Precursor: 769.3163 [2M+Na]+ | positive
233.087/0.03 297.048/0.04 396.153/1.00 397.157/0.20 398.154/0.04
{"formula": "C17H25F2N3O2S", "instrument": "Bruker timsTOF Pro 2", "collision_energy": "stepped 20/40/60 eV", "ccs": "251.2"}
